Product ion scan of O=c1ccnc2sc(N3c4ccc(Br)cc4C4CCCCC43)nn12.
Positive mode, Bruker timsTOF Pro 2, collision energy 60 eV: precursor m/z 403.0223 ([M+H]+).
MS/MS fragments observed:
Dominant, above 30% of base peak: 143.0734 / 170.0969
Intermediate, 5-30%: 130.0656 / 155.0645 / 156.0812 / 168.0721 / 178.0658 / 183.9766 / 195.0921 / 207.9759 / 261.0023 / 275.0182
Collision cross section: 184.4
